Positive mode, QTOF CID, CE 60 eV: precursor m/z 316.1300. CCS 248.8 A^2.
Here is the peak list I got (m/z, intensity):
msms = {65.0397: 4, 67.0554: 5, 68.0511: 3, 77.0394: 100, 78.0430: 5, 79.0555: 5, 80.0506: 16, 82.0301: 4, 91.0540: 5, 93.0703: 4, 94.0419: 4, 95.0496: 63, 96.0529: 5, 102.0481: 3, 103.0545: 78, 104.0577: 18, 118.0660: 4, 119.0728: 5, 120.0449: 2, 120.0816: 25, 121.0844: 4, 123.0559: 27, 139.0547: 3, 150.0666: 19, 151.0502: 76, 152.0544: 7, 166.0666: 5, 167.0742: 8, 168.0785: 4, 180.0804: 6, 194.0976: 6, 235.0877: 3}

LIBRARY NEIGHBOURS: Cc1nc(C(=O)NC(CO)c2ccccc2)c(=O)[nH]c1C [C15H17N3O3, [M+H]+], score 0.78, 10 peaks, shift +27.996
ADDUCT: [M+H]+
NEUTRAL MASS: 315.1219
CANDIDATE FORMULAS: C10H23Cl2N5O2 (-0.5 ppm), C16H17N3O4 (+2.6 ppm), C10H26N3O2PS2 (+7.4 ppm), C15H20F2NO2P (+8.7 ppm); 43 CHNOPSFCl formulas within 10 ppm
FORMULA: C16H17N3O4
FRAGMENTS: 151.0502 C7H7N2O2+; 123.0559 C6H7N2O+; 120.0816 C8H10N+; 103.0545 C8H7+; 77.0394 C6H5+
DIAGNOSTIC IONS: 120.0816 = phenylalanine immonium, 91.0540 = benzyl/tropylium, 77.0394 = phenyl
NAME: 2-[(5,6-dimethyl-3-oxo-2,3-dihydropyridazin-4-yl)formamido]-3-phenylpropanoic acid
SMILES: Cc1n[nH]c(=O)c(C(=O)NC(Cc2ccccc2)C(=O)O)c1C
